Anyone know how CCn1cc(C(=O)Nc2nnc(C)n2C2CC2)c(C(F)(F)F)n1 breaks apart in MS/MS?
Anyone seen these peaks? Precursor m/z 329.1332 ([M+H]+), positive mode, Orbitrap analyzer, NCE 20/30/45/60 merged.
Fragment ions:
'139.0978' '2.0'
'141.0094' '4.3'
'163.0113' '100.0'
'191.0427' '76.0'
'221.0585' '2.0'
'241.0834' '2.3'
'249.0898' '4.6'
'261.0896' '2.5'
'289.1212' '12.2'
'309.1272' '13.2'
'329.1331' '48.6'
